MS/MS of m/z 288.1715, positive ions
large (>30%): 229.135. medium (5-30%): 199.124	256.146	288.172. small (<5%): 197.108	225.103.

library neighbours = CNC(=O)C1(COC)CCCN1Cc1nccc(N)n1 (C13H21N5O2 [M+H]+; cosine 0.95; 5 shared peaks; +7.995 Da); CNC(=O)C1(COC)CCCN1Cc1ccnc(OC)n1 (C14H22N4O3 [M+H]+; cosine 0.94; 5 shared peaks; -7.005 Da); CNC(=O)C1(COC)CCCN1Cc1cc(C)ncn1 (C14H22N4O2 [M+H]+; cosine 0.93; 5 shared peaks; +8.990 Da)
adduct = [M+H]+
neutral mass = 287.1634
formula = C16H21N3O2
neutral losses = CH4O (methanol) to 256.146
rdbe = 8
groups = amide; methoxy; tertiary amine; nitrile; benzene ring; pyrrolidine
smiles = CNC(=O)C1(COC)CCCN1Cc1ccccc1C#N
instrument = Bruker timsTOF Pro 2
collision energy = 20 eV
ccs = 166.3
